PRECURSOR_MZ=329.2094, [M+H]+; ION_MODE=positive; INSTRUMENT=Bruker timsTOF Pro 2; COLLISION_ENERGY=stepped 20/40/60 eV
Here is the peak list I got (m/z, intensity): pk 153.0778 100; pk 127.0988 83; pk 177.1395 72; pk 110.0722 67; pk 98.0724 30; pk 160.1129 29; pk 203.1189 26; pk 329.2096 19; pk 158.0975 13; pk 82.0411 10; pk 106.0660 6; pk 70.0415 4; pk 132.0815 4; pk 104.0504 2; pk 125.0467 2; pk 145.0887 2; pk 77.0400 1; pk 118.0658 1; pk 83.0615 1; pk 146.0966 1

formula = C17H24N6O
smiles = CCn1cnnc1CNC(=O)NCC1CCN(c2ccccc2)C1
